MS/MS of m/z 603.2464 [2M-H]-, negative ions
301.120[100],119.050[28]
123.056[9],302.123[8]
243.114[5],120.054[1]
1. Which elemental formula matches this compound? C16H18N2O4
2. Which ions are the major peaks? 301.120 C16H17N2O4-; 243.114 C14H15N2O2-; 123.056 C6H7N2O-; 119.050 C8H7O-
3. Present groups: carboxylic acid, amide, benzene ring
4. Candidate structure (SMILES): CC(NC(=O)c1cccn1C)c1ccc(OCC(=O)O)cc1
5. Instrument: Bruker timsTOF Pro 2
6. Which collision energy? 20/40/60 eV combined
7. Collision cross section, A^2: 235.1
